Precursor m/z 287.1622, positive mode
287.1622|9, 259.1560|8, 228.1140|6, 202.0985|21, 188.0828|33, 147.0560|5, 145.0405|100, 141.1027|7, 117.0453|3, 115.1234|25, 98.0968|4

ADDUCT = [M+H]+
NEUTRAL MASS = 286.1542
FORMULA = C14H18N6O
SMILES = CC1CN(C)CCN1C(=O)c1ccccc1-n1cnnn1
INSTRUMENT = Bruker timsTOF Pro 2
COLLISION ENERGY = 20 eV
CCS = 160.2
